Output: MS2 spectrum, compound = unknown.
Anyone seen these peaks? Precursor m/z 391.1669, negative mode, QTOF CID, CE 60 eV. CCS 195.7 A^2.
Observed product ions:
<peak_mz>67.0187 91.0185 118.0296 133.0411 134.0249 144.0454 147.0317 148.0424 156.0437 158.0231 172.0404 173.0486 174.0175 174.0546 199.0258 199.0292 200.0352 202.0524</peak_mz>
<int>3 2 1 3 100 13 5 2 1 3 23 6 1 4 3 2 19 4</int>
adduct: [M-H]-
precursor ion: C23H23N2O4-
formula: C23H24N2O4
groups: amide; benzene ring; furan
smiles: CCC(NC(=O)COc1cccc(NC(=O)c2ccco2)c1)c1ccc(C)cc1
